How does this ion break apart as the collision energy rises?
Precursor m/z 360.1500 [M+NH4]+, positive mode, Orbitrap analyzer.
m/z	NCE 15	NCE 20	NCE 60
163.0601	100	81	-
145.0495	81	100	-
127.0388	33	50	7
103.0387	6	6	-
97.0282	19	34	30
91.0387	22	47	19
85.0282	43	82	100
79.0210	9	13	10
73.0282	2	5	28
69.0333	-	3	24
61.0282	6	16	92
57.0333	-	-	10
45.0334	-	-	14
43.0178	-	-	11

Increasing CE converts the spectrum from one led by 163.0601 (C6H11O5+) to one led by 85.0282 (C4H5O2+).
Propose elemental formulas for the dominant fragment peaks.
163.0601 C6H11O5+; 145.0495 C6H9O4+; 127.0388 C6H7O3+; 97.0282 C5H5O2+; 91.0387 C3H7O3+; 85.0282 C4H5O2+; 73.0282 C3H5O2+; 69.0333 C4H5O+
Which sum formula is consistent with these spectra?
C12H22O11
Chemical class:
Fatty Acyls / Fatty acyl glycosides
Deduced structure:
O=CC(O)C(O)C(O)C(O)COC1OC(CO)C(O)C(O)C1O
What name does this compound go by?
Melibiose, pure
